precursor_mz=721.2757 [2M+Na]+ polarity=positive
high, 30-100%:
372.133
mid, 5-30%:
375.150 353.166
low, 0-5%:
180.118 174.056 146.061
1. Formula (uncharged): C20H19N3O3
2. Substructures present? amide; benzene ring; pyrazole
3. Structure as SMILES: CC(C(=O)N(Cc1ccc2c(c1)OCO2)c1ccccc1)n1cccn1
4. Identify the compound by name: N-[(1,3-dioxaindan-5-yl)methyl]-N-phenyl-2-(1H-pyrazol-1-yl)propanamide
5. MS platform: Bruker timsTOF Pro 2
6. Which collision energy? stepped 20/40/60 eV
7. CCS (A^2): 262.4
